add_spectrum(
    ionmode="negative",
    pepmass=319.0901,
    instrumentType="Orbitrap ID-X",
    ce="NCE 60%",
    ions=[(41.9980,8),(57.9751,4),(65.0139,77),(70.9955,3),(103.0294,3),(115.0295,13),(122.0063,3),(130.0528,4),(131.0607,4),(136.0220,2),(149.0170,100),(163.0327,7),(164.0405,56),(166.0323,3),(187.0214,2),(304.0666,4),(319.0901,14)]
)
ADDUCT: [M-H]-
FRAGMENTS: 304.0666 C18H12N2OS-, 166.0323 C8H8NOS-, 164.0405 C8H8N2S-, 163.0327 C8H7N2S-, 149.0170 C7H5N2S-, 122.0063 C6H4NS-, 41.9980 CNO-
FORMULA: C19H16N2OS
GROUPS: amide, nitrile, benzene ring, thiophene
SMILES: CCc1c(C)sc(NC(=O)c2cccc3ccccc23)c1C#N
NAME: N-(3-cyano-4-ethyl-5-methylthiophen-2-yl)naphthalene-1-carboxamide
